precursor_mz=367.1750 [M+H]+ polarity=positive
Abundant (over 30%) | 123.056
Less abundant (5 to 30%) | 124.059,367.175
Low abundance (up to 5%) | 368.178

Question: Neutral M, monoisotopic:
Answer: 366.1667
Question: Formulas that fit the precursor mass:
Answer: C18H21F3N4O (+2.7 ppm), C20H27FO3S (+3.4 ppm), C12H23F5N4O3 (-3.6 ppm), C23H26O2S (+6.5 ppm); 67 CHNOPSFCl formulas within 10 ppm
Question: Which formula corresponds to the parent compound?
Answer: C18H21F3N4O
Question: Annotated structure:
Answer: Cc1c(C(=O)N2CCN(Cc3ccc(C(F)(F)F)cc3)CC2)cnn1C
Question: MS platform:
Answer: Bruker timsTOF Pro 2
Question: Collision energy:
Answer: 20/40/60 eV combined
Question: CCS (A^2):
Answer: 189.9
